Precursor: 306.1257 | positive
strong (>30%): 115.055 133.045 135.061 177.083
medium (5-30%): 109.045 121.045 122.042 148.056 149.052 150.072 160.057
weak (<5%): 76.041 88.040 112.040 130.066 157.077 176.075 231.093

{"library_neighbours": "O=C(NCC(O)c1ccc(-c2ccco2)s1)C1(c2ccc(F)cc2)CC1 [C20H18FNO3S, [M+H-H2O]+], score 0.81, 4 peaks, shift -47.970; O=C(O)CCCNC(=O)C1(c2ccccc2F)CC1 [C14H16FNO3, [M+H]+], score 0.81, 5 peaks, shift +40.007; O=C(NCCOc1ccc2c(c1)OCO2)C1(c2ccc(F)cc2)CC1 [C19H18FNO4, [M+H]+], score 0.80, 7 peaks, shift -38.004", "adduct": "[M+H]+", "neutral_mass": "305.1176", "formula": "C15H16FN3O3", "precursor_ion": "C15H17FN3O3+", "diagnostic_ions": "109.045 = fluorobenzyl", "rdbe": "9", "smiles": "O=C(CO)NCCc1nc(C2(c3ccccc3F)CC2)no1", "instrument": "Bruker timsTOF Pro 2", "collision_energy": "40 eV", "ccs": "166.0"}
